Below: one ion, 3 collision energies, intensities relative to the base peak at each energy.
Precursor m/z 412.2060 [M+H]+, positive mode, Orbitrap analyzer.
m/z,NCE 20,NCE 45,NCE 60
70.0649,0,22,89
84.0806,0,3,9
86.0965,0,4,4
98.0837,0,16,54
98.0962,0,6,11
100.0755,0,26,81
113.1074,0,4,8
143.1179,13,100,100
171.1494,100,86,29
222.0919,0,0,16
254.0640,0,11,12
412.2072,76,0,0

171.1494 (C9H19N2O+) rules the low-energy spectrum, and 143.1179 (C7H15N2O+) rules the high-energy one.
Formula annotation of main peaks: 254.0640 C15H12NOS+; 222.0919 C15H12NO+; 171.1494 C9H19N2O+; 143.1179 C7H15N2O+; 100.0755 C5H10NO+; 98.0962 C6H12N+; 98.0837 C5H10N2+; 70.0649 C4H8N+
What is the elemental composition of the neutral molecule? C23H29N3O2S
Class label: Benzothiazines / Phenothiazines
Can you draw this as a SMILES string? CC(=O)c1ccc2c(c1)N(CCCN1CCN(CCO)CC1)c1ccccc1S2
Name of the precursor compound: Acetophenazine
